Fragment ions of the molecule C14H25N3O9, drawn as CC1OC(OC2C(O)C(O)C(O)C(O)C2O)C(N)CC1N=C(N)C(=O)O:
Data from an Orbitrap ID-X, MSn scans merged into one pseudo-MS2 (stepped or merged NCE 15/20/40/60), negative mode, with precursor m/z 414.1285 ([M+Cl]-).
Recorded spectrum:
73.029[4]
85.029[4]
110.061[5]
161.045[4]
172.109[6]
370.137[100]
378.150[30]
